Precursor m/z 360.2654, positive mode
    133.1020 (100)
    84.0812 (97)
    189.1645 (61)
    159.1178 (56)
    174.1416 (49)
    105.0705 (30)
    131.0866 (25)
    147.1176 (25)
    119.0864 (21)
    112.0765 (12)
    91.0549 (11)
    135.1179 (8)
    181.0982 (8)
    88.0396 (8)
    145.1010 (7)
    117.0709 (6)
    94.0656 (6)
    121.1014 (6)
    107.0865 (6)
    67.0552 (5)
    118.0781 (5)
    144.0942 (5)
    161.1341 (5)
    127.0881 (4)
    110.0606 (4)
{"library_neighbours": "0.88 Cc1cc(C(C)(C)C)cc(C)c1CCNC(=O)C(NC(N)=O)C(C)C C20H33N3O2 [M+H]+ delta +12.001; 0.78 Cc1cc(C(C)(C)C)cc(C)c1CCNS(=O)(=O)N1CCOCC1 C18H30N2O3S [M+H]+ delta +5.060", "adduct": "[M+H]+", "formula": "C21H33N3O2", "fragments": "189.1645 C14H21+; 174.1416 C13H18+; 159.1178 C12H15+; 133.1020 C10H13+; 84.0812 C5H10N+", "smiles": "O=C(N)N1CCC(C(=O)NCCc2c(C)cc(C(C)(C)C)cc2C)CC1", "instrument": "Bruker timsTOF Pro 2", "collision_energy": "60 eV", "ccs": "191.0"}
